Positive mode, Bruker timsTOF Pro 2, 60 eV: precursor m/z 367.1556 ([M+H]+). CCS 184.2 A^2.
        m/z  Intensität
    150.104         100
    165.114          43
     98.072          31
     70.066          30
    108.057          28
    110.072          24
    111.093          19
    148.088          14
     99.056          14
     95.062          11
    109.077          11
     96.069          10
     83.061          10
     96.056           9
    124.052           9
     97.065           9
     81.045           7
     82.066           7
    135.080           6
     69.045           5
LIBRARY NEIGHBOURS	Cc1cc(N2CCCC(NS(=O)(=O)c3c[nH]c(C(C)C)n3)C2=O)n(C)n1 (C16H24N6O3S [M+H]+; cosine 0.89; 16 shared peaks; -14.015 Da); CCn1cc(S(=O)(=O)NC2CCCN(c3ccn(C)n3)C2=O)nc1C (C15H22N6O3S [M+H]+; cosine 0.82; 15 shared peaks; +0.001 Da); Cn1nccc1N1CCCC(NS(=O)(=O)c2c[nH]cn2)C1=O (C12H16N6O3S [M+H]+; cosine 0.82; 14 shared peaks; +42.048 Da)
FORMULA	C15H22N6O3S
NAME	N-[1-(1-methyl-1H-pyrazol-5-yl)-2-oxopiperidin-3-yl]-2-(propan-2-yl)-1H-imidazole-4-sulfonamide
SMILES	CC(C)c1nc(S(=O)(=O)NC2CCCN(c3ccnn3C)C2=O)c[nH]1
